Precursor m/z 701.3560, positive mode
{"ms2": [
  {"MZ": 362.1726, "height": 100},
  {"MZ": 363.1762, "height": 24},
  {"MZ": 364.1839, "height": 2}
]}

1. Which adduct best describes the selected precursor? [2M+Na]+
2. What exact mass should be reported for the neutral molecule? 339.1834
3. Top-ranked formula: C21H25NO3
4. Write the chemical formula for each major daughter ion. 362.1726 C21H25NNaO3+
5. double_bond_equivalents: 10
6. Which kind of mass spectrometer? Bruker timsTOF Pro 2
7. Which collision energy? 40 eV
8. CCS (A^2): 260.6
